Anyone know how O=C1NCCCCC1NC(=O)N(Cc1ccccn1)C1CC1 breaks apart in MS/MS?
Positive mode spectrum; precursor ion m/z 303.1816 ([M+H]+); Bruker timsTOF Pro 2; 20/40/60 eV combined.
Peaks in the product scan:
# short (below 5%)
84.082 [C5H10N+] 117.058 [C8H7N+] 303.182 [C16H23N4O2+]
# medium (5-30%)
93.058 [C6H7N+] 132.081 [C9H10N+] 155.082 [C7H11N2O2+] 175.087 [C10H11N2O+]
# tall (above 30% of base peak)
92.050 [C6H6N+] 149.108 [C9H13N2+]
